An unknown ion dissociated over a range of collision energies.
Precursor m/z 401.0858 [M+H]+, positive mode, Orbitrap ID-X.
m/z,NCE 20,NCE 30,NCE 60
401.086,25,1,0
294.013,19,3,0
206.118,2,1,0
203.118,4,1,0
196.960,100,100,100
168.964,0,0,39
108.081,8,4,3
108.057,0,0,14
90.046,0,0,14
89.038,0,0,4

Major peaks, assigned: 294.013 C13H13BrNO2+, 196.960 C8H6BrO+, 168.964 C7H6Br+, 90.046 C7H6+. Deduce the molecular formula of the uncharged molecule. C20H21BrN2O2. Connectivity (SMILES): Cc1ccc(Br)c(C(=O)N2CCC(C(=O)N(C)c3ccccc3)C2)c1.
